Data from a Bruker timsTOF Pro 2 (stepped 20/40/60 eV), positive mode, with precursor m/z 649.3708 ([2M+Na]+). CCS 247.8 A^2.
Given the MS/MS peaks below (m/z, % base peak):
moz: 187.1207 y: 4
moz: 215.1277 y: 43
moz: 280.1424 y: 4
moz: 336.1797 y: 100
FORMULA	C17H23N5O
SMILES	Cc1cc(C)c(C(=O)N2CCCC2Cn2cc(C3CC3)nn2)[nH]1
NAME	4-cyclopropyl-1-{[(2S)-1-(3,5-dimethyl-1H-pyrrole-2-carbonyl)pyrrolidin-2-yl]methyl}-1H-1,2,3-triazole
